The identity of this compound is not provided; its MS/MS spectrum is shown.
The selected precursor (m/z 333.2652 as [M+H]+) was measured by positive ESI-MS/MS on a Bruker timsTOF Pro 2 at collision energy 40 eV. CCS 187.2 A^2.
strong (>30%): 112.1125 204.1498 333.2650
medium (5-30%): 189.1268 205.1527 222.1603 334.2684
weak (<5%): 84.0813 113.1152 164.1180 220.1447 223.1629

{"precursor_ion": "C19H33N4O+", "formula": "C19H32N4O", "smiles": "CC(C)(C)c1nccc(N2CCC(OCCN3CCCCC3)C2)n1"}
